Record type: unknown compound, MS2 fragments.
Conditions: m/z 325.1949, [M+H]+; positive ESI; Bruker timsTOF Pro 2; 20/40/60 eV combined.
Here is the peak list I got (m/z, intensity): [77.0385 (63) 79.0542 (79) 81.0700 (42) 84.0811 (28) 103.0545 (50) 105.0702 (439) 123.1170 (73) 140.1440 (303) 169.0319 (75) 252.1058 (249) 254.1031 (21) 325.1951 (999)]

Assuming [M+H]+, what neutral mass results? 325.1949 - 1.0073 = 324.1876 Da.
Formula: C17H28N2O2S, +1.5 ppm, RDBE 5 (one of 27 candidates at 10 ppm).
Fragment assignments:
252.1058 C13H18NO2S+, loss of C4H11N
169.0319 C8H9O2S+, loss of C9H20N2
140.1440 C9H18N+, loss of C8H11NO2S
123.1170 C9H15+, loss of C8H14N2O2S
105.0702 C8H9+, loss of C9H20N2O2S
103.0545 C8H7+, loss of C9H22N2O2S
81.0700 C6H9+, loss of C11H20N2O2S
79.0542 C6H7+, loss of C11H22N2O2S
77.0385 C6H5+, loss of C11H24N2O2S; phenyl
Annotation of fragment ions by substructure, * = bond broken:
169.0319 *S(=O)(=O)c1ccc(C)cc1C
140.1440 *C1CC(C)(C)NC(C)(C)C1
105.0702 *c1ccc(C)cc1C
103.0545 *c1ccc(C)cc1C
Annotation: c1cc(C)cc(C)c1S(=O)(=O)NC1CC(C)(C)NC(C)(C)C1, C17H28N2O2S
